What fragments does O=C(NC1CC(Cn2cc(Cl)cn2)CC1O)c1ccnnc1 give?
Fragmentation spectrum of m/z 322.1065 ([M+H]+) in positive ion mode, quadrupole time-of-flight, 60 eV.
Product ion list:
abundant (> 30 %): 77.039 [C6H5+]; 79.054 [C6H7+]
less abundant (5–30 %): 81.044 [C4H5N2+]; 97.066 [C6H9O+]; 103.005 [C3H4ClN2+]; 106.040 [C5H4N3+]; 107.024 [C5H3N2O+]; 124.050 [C5H6N3O+]
CCS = 176.4
